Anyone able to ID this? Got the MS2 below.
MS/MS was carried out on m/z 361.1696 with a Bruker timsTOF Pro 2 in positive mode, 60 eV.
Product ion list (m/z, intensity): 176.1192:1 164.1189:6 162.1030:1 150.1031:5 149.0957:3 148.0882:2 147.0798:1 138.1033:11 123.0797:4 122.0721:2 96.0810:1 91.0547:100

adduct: [M+H]+
precursor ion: C18H25N4O2S+
diagnostic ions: 91.0547 = benzyl/tropylium
formula: C18H24N4O2S
smiles: CC(C)c1ccnc(N2CCN(S(=O)(=O)Cc3ccccc3)CC2)n1
